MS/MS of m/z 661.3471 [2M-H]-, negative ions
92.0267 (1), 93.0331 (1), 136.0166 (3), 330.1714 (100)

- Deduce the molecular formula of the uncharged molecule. C19H25NO4
- Compute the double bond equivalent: 8
- Output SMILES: CC1(C)CC2CC(C)(CN2C(=O)COC(=O)c2ccc(O)cc2)C1
- Instrument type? Bruker timsTOF Pro 2
- Collision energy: stepped 20/40/60 eV
